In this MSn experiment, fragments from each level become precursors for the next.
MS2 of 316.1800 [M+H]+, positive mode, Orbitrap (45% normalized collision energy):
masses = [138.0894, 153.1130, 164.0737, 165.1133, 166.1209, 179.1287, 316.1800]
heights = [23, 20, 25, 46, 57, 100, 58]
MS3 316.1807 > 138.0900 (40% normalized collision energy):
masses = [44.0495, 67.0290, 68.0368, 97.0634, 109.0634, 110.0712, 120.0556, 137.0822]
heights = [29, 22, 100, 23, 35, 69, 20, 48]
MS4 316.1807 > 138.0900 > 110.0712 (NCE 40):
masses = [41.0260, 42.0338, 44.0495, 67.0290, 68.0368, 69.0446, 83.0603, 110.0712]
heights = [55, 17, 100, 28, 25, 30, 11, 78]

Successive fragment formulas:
C13H26N5O2S+ -(C7H16NO2S)-> C6H10N4+ -(CH2N)-> C5H8N3+
Formula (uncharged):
C13H25N5O2S
Deduced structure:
CCCCS(=O)(=O)NCCNc1cc(NCC)nc(C)n1
